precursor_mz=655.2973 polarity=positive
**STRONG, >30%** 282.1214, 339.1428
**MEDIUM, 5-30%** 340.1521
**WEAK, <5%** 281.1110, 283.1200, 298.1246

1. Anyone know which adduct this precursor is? [2M+Na]+
2. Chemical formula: C16H20N4O3
3. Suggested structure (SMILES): Cc1nonc1CNC(=O)N1CCC(CO)(c2ccccc2)C1
4. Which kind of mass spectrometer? Bruker timsTOF Pro 2
5. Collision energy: 40 eV
6. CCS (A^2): 243.1
